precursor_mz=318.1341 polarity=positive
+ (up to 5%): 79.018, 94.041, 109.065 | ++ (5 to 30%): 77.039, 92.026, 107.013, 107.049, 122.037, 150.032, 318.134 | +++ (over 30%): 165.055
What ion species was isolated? [M+H]+
Give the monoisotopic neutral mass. 317.1263
Which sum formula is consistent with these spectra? C17H19NO5
What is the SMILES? COc1cc(NC(=O)c2cc(OC)ccc2OC)cc(OC)c1
Proper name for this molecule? N-(3,5-dimethoxyphenyl)-2,5-dimethoxybenzamide
Which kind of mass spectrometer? Bruker timsTOF Pro 2
Which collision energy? 20/40/60 eV combined
CCS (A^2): 176.6
